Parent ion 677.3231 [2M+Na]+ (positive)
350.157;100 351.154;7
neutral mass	327.1671
formula	C15H20F3N5
instrument	Bruker timsTOF Pro 2
collision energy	stepped 20/40/60 eV
ccs	244.6
